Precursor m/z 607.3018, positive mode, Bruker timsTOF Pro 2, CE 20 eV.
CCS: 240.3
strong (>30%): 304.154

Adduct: [2M+H]+
Formula: C17H21NO4
Fragments: 304.154 C17H22NO4+
